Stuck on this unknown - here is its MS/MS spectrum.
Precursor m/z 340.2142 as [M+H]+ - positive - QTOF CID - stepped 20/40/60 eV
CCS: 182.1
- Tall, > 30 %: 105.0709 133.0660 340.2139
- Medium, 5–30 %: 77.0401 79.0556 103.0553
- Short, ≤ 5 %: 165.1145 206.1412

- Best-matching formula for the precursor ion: C19H26N5O+
- Formula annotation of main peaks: 133.0660 C9H9O+, 105.0709 C8H9+, 103.0553 C8H7+, 77.0401 C6H5+
- Which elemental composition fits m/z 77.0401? C6H5+
- Which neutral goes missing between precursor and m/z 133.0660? C10H17N5
- Deduce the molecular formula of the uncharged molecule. C19H25N5O
- How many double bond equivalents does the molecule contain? 10
- In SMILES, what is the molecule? Cc1ccc(C(=O)N2CCN(c3ccnc(N(C)C)n3)CC2)cc1C
